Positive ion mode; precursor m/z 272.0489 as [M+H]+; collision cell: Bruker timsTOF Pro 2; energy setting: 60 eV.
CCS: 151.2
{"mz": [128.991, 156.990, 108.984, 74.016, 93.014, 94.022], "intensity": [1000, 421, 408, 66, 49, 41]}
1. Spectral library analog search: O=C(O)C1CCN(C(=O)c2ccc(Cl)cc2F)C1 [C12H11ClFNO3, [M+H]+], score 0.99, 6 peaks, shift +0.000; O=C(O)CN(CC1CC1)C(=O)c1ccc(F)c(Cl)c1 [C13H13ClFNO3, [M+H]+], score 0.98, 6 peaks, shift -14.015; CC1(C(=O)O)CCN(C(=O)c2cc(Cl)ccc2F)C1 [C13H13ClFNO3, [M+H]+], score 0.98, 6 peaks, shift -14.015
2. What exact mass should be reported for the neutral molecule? 271.0411
3. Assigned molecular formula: C12H11ClFNO3
4. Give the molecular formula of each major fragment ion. 128.991 C6H3ClF+; 108.984 C6H2Cl+; 94.022 C6H3F+; 93.014 C6H2F+
5. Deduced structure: O=C(O)C1CCCN1C(=O)c1ccc(F)cc1Cl
